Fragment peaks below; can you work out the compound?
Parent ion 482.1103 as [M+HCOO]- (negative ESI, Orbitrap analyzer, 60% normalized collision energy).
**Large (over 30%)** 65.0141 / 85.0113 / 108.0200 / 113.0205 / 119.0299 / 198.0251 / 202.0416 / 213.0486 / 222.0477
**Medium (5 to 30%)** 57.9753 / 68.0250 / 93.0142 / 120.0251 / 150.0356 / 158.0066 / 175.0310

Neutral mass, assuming [M+HCOO]-: 482.1103 - 44.9982 = 437.1121 Da.
Of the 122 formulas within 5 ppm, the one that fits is C22H17F2N5OS (-0.2 ppm, RDBE 16).
Main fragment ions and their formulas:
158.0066 C9H4NS-, loss of C14H14F2N4O3
113.0205 C6H3F2-, loss of C17H15N5O3S
108.0200 C4H2N3O-, loss of C19H16F2N2O2S
93.0142 C6H2F-, loss of C17H16FN5O3S
68.0250 C2H2N3-, loss of C21H16F2N2O3S
65.0141 C3HN2-, loss of C20H17F2N3O3S
Structural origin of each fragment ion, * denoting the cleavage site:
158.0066 *c1ccc(-c2csc(*)n2)cc1
113.0205 *c1ccc(F)cc1F
108.0200 *C(*)(O)Cn1cncn1
68.0250 *n1cncn1
Conclusion: Ravuconazole, C22H17F2N5OS, CC(c1nc(-c2ccc(C#N)cc2)cs1)C(O)(Cn1cncn1)c1ccc(F)cc1F.
